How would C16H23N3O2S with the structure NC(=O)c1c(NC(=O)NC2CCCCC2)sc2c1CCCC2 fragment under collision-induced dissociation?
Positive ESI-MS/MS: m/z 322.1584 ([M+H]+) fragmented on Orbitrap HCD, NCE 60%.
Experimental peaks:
180.048;1.00 C9H10NOS+
223.054;0.25 C10H11N2O2S+
206.027;0.16 C10H8NO2S+
55.054;0.14 C4H7+
83.085;0.08 C6H11+
152.053;0.06 C8H10NS+
91.054;0.05
163.021;0.04 C9H7OS+
